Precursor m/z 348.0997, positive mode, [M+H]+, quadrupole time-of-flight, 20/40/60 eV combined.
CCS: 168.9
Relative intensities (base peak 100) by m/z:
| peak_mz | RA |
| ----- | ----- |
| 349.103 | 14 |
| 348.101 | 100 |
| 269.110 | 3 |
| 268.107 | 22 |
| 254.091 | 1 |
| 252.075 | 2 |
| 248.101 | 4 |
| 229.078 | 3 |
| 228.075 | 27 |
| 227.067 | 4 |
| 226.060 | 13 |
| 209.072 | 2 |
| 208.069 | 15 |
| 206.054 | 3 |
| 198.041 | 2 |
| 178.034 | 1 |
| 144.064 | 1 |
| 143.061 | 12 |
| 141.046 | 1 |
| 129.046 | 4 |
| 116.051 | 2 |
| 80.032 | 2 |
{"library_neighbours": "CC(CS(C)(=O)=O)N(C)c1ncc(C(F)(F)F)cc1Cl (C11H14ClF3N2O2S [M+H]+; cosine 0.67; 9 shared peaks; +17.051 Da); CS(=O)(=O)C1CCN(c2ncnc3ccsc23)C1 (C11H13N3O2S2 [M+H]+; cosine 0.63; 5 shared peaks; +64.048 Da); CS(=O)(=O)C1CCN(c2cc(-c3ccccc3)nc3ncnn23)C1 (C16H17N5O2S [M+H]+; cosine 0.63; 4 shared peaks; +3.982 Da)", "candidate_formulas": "C12H10F5N7 (+1.8 ppm), C14H16F3N3O2S (+2.6 ppm), C13H14N7O3P (+8.2 ppm); 91 CHNOPSFCl formulas within 10 ppm", "formula": "C14H16F3N3O2S", "precursor_ion": "C14H17F3N3O2S+", "rdbe": "7", "smiles": "C(C(C)N(C)c1nc(C(F)(F)F)nc2ccccc12)S(C)(=O)=O"}
